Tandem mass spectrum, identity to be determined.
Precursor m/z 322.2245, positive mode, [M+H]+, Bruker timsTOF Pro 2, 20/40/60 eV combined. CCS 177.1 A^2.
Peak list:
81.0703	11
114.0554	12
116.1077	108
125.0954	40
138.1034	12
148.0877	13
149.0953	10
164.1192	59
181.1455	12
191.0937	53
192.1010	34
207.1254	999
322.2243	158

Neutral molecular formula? C16H27N5O2. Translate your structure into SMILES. CC(C)c1nnc2n1CC(NC(=O)N1CCCC1CCO)CC2.
